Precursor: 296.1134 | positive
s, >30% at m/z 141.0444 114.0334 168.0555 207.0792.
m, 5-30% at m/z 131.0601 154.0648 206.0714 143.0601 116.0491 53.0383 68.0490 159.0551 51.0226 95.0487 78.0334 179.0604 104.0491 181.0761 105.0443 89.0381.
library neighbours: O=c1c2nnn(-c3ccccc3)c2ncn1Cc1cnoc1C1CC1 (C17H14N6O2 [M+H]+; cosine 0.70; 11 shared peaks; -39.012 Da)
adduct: [M+H]+
neutral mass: 295.1069
formula: C15H13N5O2
groups: methoxy; benzene ring; pyrimidine; alkyne
smiles: COCC#CCn1cnc2c(nnn2-c2ccccc2)c1=O
instrument: Orbitrap ID-X
collision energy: NCE 60
